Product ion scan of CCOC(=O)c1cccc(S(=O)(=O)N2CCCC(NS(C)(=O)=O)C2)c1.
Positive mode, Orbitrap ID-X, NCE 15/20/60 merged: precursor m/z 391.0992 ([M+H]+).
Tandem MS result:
Peak, mz, Rel. Int., assignment
1, 65.0383, 23, C5H5+
2, 93.0331, 11, C6H5O+
3, 95.0488, 9, C6H7O+
4, 103.0175, 8, C7H3O+
5, 105.0331, 48, C7H5O+
6, 111.0437, 15, 
7, 121.0280, 100, C7H5O2+
8, 167.0699, 9, 
9, 177.0655, 9, 
10, 242.0480, 16, C10H12NO4S+
11, 296.0951, 35, C14H18NO4S+
12, 363.0674, 53, C13H19N2O6S2+
